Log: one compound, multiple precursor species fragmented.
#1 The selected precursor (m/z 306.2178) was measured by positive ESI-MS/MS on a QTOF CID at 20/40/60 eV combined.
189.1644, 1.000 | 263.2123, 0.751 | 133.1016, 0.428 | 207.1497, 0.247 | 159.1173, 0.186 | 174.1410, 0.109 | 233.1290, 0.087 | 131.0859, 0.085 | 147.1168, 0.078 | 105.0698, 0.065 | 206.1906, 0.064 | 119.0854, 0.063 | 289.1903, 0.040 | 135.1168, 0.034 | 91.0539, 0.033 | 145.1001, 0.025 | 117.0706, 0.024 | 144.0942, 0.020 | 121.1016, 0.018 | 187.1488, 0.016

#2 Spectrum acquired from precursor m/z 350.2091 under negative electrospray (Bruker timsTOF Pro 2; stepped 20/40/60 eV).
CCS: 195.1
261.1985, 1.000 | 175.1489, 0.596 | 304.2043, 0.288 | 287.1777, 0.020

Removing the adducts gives 305.2105 from 306.2178 as [M+H]+; 305.2109 from 350.2091 as [M+HCOO]-.
Question: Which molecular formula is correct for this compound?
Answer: C17H27N3O2
Question: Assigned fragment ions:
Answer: from the [M+HCOO]- precursor, 304.2043 C17H26N3O2-, 261.1985 C16H25N2O-, 175.1489 C13H19-
Question: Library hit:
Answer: N-[2-(4-tert-butyl-2,6-dimethylphenyl)ethyl]-2-(carbamoylamino)acetamide
Question: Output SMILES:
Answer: Cc1cc(C(C)(C)C)cc(C)c1CCNC(=O)CNC(N)=O
